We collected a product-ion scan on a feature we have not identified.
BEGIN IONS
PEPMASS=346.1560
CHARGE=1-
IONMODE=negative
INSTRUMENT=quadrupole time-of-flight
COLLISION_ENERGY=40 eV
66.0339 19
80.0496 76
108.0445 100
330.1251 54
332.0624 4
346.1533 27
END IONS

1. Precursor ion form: [M-H]-
2. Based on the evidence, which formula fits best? C21H21N3O2
3. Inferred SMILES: CN(C)c1ccc(-c2cccc(NC(=O)c3ccn(C)c(=O)c3)c2)cc1
